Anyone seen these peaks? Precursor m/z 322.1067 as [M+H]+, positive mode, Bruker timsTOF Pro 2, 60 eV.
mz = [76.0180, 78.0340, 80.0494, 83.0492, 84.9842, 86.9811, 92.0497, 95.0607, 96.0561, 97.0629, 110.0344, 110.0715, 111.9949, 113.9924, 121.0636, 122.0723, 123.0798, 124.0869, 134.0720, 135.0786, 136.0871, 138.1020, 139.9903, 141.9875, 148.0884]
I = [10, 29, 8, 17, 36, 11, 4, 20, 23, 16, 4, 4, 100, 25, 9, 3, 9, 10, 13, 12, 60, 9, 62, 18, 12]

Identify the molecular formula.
C14H16ClN5O2
Translate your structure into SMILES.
Cc1nnc(C2OCCC2CNC(=O)c2ccncc2Cl)[nH]1
What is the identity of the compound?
3-chloro-N-{[(2S,3S)-2-(5-methyl-4H-1,2,4-triazol-3-yl)oxolan-3-yl]methyl}pyridine-4-carboxamide
